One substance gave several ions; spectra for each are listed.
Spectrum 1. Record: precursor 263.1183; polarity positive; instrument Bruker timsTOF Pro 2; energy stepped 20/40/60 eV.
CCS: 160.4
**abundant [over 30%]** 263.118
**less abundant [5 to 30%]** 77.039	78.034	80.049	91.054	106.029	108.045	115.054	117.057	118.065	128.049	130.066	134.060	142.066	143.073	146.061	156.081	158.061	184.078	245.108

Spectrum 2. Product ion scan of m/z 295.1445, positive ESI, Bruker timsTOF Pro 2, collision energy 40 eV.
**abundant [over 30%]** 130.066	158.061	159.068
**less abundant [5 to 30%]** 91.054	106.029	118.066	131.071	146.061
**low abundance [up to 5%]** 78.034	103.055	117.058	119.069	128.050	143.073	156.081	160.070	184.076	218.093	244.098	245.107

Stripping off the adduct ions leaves 294.1372 from 263.1183 as [M+H-CH3OH]+; 294.1372 from 295.1445 as [M+H]+.
{"formula": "C18H18N2O2", "fragments": "from the [M+H]+ precursor, 158.061 C10H8NO+; 146.061 C9H8NO+; 130.066 C9H8N+; 118.066 C8H8N+; 91.054 C7H7+", "smiles": "COCc1ccccc1NCc1ccc(-c2cccnc2)o1", "name": "2-(methoxymethyl)-N-{[5-(pyridin-3-yl)furan-2-yl]methyl}aniline"}
